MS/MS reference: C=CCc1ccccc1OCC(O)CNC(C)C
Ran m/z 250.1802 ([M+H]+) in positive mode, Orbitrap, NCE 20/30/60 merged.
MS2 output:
strong (>30%): 116.1068 250.1798
medium (5-30%): 56.0493 72.0806 74.0598 91.0539 98.0963 107.0488 147.0803 173.0961
weak (<5%): 41.0384 43.0541 58.0649 117.0696 131.0489 132.0566 145.0646 145.1011 208.1332 232.1695
